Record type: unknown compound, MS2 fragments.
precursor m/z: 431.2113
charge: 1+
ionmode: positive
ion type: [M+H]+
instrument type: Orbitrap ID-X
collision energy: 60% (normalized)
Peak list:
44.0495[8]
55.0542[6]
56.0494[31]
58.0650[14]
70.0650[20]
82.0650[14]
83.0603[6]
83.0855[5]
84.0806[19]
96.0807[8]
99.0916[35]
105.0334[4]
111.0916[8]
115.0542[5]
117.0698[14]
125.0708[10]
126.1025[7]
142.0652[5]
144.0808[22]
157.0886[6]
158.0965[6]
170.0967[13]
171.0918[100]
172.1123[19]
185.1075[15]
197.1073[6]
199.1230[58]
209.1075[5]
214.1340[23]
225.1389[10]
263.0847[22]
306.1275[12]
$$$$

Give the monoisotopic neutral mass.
430.2039
Precursor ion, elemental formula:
C22H31N4O3S+
Identify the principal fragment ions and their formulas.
263.0847 C13H15N2O2S+, 199.1230 C13H15N2+, 171.0918 C11H11N2+, 144.0808 C10H10N+, 99.0916 C5H11N2+, 84.0806 C5H10N+, 70.0650 C4H8N+, 56.0494 C3H6N+
Suggest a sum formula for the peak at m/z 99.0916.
C5H11N2+
Predicted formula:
C22H30N4O3S
Proposed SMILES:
CC1=C(c2ccccc2)S(=O)(=O)N=C1N1CCCN(C(=O)NC2CCCCC2)CC1
Known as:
N-CYCLOHEXYL-4-(4-METHYL-1,1-DIOXIDO-5-PHENYL-3-ISOTHIAZOLYL)-1,4-DIAZEPANE-1-CARBOXAMIDE
